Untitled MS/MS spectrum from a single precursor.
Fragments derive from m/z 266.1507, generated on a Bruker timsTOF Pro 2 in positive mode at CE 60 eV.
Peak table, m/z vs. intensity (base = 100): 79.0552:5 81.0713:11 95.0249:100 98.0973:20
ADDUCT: [M+H]+
FORMULA: C13H19N3O3
SMILES: N(C(=O)c1cc[nH]n1)C1(C(=O)OCC)CCCCC1
